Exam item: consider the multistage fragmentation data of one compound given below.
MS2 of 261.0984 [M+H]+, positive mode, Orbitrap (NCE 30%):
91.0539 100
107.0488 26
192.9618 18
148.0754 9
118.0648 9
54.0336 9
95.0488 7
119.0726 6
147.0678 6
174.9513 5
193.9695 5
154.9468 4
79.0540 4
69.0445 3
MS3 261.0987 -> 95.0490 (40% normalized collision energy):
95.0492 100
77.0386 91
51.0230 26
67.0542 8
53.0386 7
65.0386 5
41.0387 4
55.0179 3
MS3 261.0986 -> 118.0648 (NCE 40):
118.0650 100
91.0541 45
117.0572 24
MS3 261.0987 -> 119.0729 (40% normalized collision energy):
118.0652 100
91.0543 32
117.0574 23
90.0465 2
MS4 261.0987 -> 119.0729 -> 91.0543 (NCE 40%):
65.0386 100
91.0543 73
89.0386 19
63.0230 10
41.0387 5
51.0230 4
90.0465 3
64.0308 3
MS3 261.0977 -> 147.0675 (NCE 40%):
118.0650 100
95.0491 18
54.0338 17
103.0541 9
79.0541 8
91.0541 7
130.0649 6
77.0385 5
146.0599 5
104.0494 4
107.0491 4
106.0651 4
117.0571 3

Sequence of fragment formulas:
C12H13N4O3+ -(C4H5N3O3)-> C8H8N+
C12H13N4O3+ -(C4H4N3O3)-> C8H9N+ -(CH2N)-> C7H7+
Question: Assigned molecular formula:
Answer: C12H12N4O3
Question: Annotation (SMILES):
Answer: O=C(Cn1ccnc1[N+](=O)[O-])NCc1ccccc1
Question: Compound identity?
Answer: Benznidazole
